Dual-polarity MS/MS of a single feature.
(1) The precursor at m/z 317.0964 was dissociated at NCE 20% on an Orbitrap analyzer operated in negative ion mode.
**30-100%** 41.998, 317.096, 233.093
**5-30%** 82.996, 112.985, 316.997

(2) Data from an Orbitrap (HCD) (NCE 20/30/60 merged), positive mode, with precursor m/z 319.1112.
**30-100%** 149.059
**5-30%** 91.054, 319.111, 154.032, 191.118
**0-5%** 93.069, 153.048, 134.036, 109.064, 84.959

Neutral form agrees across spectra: 318.1037 from 317.0964 as [M-H]-, 318.1039 from 319.1112 as [M+H]+.
{"formula": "C16H18N2O3S", "fragments": "from the [M-H]- precursor, 233.093 C12H13N2O3-, 82.996 C4H3S-, 41.998 CNO-", "smiles": "COc1c(C)cccc1C(=O)NCCNC(=O)c1cccs1"}
